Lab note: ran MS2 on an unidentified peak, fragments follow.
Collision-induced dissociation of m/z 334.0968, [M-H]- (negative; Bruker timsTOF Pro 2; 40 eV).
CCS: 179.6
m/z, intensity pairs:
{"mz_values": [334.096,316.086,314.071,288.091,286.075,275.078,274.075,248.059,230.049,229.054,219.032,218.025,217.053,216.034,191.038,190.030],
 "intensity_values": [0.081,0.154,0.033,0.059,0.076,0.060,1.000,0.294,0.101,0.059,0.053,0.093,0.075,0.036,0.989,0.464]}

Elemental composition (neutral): C16H18ClN3O3. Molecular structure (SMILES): Cc1[nH]c(-c2cccc(Cl)c2)nc1C(=O)N(C)C1COCC1O.
